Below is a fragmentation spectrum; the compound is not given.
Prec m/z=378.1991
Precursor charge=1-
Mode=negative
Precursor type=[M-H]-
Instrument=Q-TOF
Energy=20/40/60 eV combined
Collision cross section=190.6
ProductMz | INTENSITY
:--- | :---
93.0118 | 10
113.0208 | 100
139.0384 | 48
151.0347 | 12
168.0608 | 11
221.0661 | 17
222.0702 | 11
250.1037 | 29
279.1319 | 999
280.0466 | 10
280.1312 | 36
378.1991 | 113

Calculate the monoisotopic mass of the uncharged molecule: 379.2071
Annotated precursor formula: C20H26F2N3O2-
Can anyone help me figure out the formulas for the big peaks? 279.1319 C15H17F2N2O-; 139.0384 C8H5F2-; 113.0208 C6H3F2-
Annotate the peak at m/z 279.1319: C15H17F2N2O-
Which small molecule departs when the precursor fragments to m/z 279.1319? C5H9NO
Molecular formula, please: C20H27F2N3O2
Total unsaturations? 8
Functional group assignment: amide, urea, benzene ring, piperidine, aryl fluoride
Proposed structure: C1CCC(C(=O)N2CCc3c(F)cc(F)cc3C2)CN1C(=O)NCC(C)C
Name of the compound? 3-(5,7-difluoro-1,2,3,4-tetrahydroisoquinoline-2-carbonyl)-N-(2-methylpropyl)piperidine-1-carboxamide
